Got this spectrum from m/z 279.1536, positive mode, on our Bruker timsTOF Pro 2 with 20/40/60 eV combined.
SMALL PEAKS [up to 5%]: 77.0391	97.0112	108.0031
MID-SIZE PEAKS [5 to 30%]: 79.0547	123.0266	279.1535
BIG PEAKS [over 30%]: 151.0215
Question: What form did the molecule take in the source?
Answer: [M+H]+
Question: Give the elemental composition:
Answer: C15H22N2OS
Question: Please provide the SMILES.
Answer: c1cc(C(=O)N(CCC)C2CCNC2)ccc1SC
Question: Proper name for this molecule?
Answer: 4-(methylsulfanyl)-N-propyl-N-(pyrrolidin-3-yl)benzamide
